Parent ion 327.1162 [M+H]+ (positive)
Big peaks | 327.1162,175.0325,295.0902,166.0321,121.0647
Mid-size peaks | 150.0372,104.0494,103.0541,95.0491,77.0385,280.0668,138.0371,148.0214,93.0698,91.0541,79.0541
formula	C18H18N2O2S
precursor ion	C18H19N2O2S+
fragments	295.0902 C17H15N2OS+; 175.0325 C9H7N2S+; 121.0647 C8H9O+; 103.0541 C8H7+; 95.0491 C6H7O+
neutral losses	CH4O (methanol) to 295.0902
smiles	COCCc1ccc(Oc2ncnc3sc4c(c23)CCC4)cc1
instrument	Orbitrap ID-X, MSn scans merged into one pseudo-MS2
collision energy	merged NCE 20/40/45/60
